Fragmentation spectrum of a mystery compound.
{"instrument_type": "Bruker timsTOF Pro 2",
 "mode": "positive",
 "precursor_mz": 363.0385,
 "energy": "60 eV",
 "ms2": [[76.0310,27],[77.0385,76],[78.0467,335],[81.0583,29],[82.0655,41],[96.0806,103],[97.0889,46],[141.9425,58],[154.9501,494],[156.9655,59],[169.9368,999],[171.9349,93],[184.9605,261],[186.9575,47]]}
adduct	[M+H]+
formula	C13H19BrN2O3S
groups	methoxy, primary amine, sulfonamide, benzene ring, piperidine, aryl bromide
smiles	COc1ccc(Br)c(S(=O)(=O)N2CCC(CN)CC2)c1
